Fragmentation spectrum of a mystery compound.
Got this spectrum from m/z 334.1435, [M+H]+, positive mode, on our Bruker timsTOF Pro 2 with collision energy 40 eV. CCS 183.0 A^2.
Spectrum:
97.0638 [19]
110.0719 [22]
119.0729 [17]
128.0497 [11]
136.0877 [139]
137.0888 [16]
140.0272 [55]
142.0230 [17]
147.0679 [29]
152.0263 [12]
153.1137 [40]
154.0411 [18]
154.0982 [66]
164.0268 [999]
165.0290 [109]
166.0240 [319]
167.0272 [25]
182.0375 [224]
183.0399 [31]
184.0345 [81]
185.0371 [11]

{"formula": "C16H20ClN5O", "smiles": "CCNc1ccc(Cl)cc1C(=O)NC1CCc2nc(C)nn2C1", "name": "5-chloro-2-(ethylamino)-N-{2-methyl-5H,6H,7H,8H-[1,2,4]triazolo[1,5-a]pyridin-6-yl}benzamide"}
